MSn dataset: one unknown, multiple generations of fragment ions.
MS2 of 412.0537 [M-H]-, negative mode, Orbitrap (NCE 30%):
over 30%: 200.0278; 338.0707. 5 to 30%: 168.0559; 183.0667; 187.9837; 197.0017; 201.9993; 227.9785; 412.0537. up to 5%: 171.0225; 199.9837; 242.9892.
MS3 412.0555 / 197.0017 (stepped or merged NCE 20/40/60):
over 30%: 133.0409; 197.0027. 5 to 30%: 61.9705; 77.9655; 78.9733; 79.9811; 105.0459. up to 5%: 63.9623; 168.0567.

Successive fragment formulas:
C18H14N5O3S2-, minus C11H9N3S gives C7H5N2O3S-
Q: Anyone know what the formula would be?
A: C18H15N5O3S2
Q: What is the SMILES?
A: NS(=O)(=O)c1ccc(NC(=O)CSc2nnc3ccc4ccccc4n23)cc1
